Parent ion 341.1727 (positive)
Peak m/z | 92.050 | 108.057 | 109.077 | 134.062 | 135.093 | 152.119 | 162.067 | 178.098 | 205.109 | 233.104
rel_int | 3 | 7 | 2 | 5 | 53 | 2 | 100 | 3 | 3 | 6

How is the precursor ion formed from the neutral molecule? [M+H]+. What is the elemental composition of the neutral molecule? C17H20N6O2. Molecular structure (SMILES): Cc1cccc(NCCNC(=O)Cc2c(C)[nH]c3ccnn3c2=O)n1. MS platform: Bruker timsTOF Pro 2. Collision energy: 40 eV. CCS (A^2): 174.7.
